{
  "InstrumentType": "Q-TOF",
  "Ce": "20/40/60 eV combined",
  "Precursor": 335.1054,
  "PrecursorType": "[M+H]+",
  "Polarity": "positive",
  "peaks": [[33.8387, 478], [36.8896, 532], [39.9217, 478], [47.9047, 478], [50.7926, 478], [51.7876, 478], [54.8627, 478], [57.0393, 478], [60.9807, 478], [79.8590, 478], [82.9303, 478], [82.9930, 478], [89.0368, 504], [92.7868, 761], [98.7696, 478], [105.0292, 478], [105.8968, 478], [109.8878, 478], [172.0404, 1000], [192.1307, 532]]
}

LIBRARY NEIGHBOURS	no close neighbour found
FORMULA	C16H18N2O4S
PRECURSOR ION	C16H19N2O4S+
FRAGMENTS	172.0404 C10H6NO2+
SMILES	CC1CCS(=O)(=O)CCN1C(=O)c1cccc2ccc(O)nc12
